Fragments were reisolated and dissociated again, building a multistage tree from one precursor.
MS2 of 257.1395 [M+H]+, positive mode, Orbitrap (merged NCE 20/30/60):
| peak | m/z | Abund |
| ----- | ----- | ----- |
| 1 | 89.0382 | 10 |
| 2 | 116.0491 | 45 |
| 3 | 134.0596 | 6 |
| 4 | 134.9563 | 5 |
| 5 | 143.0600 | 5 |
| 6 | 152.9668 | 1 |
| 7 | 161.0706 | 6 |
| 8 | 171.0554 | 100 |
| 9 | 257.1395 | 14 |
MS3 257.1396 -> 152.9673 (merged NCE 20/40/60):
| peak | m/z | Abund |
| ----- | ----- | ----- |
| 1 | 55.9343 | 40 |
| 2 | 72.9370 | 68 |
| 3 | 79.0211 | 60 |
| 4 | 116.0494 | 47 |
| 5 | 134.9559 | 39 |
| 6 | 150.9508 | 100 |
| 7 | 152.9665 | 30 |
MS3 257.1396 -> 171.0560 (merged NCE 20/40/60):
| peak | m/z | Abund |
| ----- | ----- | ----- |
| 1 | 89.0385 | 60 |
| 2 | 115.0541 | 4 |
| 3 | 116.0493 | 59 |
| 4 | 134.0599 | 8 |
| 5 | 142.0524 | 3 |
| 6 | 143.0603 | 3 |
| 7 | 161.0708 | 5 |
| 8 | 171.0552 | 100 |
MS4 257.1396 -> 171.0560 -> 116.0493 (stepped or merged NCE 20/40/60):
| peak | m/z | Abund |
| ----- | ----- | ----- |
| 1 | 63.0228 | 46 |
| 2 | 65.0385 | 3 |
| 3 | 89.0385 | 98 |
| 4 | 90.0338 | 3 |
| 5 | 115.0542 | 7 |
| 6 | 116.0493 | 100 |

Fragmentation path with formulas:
C14H17N4O+ -(C4H10N2)-> C10H7N2O+ -(C2HNO)-> C8H6N+
FORMULA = C14H16N4O
SMILES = NC1CCN(C(=O)c2ccc(-c3cn[nH]c3)cc2)C1
